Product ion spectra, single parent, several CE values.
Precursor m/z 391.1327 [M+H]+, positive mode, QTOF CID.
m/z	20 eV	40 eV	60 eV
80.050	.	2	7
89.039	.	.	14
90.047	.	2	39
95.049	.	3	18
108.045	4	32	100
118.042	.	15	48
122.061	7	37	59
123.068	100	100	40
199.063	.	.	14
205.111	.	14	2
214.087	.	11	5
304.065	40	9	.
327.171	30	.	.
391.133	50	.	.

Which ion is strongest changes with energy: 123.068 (C7H9NO+) at the low end, 108.045 (C6H6NO+) at the high end.
Annotate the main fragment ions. 304.065 C15H14NO4S+; 205.111 C12H15NO2+; 123.068 C7H9NO+; 122.061 C7H8NO+; 118.042 C8H6O+; 108.045 C6H6NO+; 95.049 C6H7O+; 90.047 C7H6+. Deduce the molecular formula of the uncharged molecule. C19H22N2O5S. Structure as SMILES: COc1ccc(NS(=O)(=O)c2cc(C(=O)N3CCOCC3)ccc2C)cc1.
